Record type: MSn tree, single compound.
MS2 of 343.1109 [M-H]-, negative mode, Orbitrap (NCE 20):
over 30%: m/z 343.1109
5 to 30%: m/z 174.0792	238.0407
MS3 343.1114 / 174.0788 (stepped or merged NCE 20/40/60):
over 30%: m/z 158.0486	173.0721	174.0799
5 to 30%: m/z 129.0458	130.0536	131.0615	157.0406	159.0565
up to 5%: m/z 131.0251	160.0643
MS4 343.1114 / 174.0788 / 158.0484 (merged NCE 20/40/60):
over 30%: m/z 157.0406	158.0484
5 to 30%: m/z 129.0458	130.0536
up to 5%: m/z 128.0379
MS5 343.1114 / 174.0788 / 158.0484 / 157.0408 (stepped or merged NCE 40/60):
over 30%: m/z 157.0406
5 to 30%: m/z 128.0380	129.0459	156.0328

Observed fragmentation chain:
C18H19N2O3S-, minus C8H9O2S gives C10H10N2O-, minus CH4 gives C9H6N2O-, minus H gives C9H5N2O-
Assigned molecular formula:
C18H20N2O3S
Assigned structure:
Cc1cccc(CS(=O)(=O)Nc2ccc3c(c2)CCC(=O)N3C)c1
